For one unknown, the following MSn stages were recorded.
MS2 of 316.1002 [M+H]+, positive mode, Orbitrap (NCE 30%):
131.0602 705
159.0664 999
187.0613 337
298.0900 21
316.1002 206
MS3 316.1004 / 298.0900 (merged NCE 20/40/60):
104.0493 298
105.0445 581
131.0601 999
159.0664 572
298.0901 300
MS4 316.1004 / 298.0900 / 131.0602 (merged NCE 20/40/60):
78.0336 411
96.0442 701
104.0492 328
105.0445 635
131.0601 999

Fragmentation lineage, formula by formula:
C15H12F2N5O+, minus H2O gives C15H10F2N5+
Question: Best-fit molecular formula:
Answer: C15H11F2N5O
Question: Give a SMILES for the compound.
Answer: O=C(Cc1nc(-c2ccccn2)n[nH]1)Nc1cc(F)ccc1F
Question: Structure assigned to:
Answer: N-(2,5-DIFLUOROPHENYL)-2-[3-(PYRIDIN-2-YL)-1H-1,2,4-TRIAZOL-5-YL]ACETAMIDE
